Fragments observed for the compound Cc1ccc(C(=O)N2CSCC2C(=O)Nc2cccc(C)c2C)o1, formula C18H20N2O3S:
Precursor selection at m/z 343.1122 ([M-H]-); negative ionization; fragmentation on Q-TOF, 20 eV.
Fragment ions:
ProductMz|I(rel) [%]|Annotation
141.002|9|
150.056|11|C8H8NO2-
164.035|6|C8H6NO3-
168.013|6|C7H6NO2S-
206.064|100|C11H12NOS-
228.103|14|
297.125|18|C17H17N2O3-
343.113|52|C18H19N2O3S-
CCS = 184.0
